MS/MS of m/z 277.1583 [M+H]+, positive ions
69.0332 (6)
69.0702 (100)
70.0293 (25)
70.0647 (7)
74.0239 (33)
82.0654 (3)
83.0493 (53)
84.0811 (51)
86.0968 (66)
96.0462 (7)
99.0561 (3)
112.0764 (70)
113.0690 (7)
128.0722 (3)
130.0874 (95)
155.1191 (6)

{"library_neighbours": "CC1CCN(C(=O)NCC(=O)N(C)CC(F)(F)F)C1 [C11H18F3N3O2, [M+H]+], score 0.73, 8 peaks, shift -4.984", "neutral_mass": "276.1508", "formula": "C12H24N2O3S", "fragments": "112.0764 C6H10NO+, 86.0968 C5H12N+, 69.0702 C5H9+", "groups": "sulfone, urea, pyrrolidine", "smiles": "CC1CCN(C(=O)NCCS(=O)(=O)C(C)(C)C)C1", "instrument": "Bruker timsTOF Pro 2", "collision_energy": "60 eV", "ccs": "163.7"}
